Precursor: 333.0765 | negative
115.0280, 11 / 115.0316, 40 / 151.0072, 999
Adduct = [M-H]-
Formula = C15H15ClN4O3
Smiles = COC(=O)C1(CNC(=O)c2cc(Cl)ccc2-n2cncn2)CC1
Instrument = Bruker timsTOF Pro 2
Collision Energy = 40 eV
Ccs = 178.6
